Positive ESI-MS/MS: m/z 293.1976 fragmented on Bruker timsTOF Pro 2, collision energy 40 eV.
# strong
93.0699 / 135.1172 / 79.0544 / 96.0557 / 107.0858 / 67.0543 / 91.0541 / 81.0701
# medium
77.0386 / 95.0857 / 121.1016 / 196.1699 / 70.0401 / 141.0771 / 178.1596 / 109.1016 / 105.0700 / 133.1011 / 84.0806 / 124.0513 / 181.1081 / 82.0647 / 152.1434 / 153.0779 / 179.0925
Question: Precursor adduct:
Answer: [M+H]+
Question: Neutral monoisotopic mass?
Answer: 292.1899
Question: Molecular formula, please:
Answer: C15H24N4O2
Question: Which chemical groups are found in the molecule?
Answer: amide
Question: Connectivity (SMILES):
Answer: CC(C(=O)NCC1CCC2(CCCCC2)O1)n1cncn1
